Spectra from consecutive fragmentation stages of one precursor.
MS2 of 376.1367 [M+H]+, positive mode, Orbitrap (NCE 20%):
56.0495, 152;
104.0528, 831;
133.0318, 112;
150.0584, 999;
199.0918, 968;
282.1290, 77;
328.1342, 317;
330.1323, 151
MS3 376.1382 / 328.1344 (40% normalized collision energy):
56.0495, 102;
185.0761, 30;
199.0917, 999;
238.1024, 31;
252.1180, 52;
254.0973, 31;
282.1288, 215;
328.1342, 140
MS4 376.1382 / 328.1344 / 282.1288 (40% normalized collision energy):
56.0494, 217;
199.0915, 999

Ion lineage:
C20H23FNO3S+, minus CH4S gives C19H19FNO3+, minus CH2O2 gives C18H17FNO+
Candidate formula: C20H22FNO3S. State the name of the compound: Flurbiprofen L-methionine. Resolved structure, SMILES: CSCCC(NC(=O)C(C)c1ccc(-c2ccccc2)c(F)c1)C(=O)O.
